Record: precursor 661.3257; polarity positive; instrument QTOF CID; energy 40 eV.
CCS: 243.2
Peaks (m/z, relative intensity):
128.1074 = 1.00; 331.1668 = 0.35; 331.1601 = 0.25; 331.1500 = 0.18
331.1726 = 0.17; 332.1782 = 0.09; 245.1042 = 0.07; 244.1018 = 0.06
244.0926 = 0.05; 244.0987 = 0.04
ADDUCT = [2M+H]+
NEUTRAL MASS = 330.1580
FORMULA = C18H22N2O4
SMILES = CC(C)(CNC(=O)c1coc2ccccc2c1=O)N1CCOCC1
NAME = N-[2-methyl-2-(morpholin-4-yl)propyl]-4-oxo-4H-chromene-3-carboxamide
